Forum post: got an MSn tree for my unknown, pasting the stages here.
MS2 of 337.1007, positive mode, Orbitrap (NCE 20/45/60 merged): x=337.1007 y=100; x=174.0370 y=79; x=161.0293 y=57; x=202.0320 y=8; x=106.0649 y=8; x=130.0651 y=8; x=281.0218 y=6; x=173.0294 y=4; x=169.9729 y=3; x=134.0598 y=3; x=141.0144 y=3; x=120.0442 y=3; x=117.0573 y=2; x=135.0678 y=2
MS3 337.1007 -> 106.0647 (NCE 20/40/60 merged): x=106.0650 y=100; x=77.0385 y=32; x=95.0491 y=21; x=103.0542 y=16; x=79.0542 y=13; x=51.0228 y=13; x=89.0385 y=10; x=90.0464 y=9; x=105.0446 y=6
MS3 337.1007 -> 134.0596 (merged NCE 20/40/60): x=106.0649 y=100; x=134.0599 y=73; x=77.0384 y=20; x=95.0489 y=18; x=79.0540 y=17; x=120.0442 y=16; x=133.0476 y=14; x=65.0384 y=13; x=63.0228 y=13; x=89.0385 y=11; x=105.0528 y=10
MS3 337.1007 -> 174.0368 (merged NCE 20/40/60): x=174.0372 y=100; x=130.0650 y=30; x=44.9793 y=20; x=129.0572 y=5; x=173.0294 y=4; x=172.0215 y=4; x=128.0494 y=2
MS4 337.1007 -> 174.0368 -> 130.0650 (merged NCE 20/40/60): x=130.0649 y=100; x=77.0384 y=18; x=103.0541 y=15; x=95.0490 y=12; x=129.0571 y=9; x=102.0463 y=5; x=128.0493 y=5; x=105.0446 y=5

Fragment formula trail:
C19H17N2O2S+ -(C12H9NO2S)-> C7H8N+
C19H17N2O2S+ -(C11H9NOS)-> C8H8NO+
C19H17N2O2S+ -(C9H9NO2)-> C10H8NS+ -(CS)-> C9H8N+
Selected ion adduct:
[M+H]+
Give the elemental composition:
C19H16N2O2S
Give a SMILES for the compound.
CC(=O)Nc1ccc(C(=O)CSc2cccc3cccnc23)cc1
